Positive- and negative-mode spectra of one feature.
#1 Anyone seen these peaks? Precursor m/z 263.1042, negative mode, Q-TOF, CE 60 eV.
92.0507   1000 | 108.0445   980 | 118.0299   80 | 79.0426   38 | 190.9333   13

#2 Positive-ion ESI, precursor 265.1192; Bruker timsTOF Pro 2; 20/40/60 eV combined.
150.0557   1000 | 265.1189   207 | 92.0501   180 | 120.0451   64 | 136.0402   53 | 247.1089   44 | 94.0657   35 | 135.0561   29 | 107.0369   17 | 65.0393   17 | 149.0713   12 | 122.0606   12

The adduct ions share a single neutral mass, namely 264.1115 from 263.1042 as [M-H]-, 264.1119 from 265.1192 as [M+H]+.
{"formula": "C13H16N2O4", "fragments": "from the [M-H]- precursor, 118.0299 C7H4NO-; 108.0445 C6H6NO-; 92.0507 C6H6N-; 79.0426 C5H5N-", "smiles": "COc1nc(C)ccc1C(=O)NC1CC(C(=O)O)C1", "name": "(1s,3s)-3-(2-methoxy-6-methylpyridine-3-amido)cyclobutane-1-carboxylic acid"}
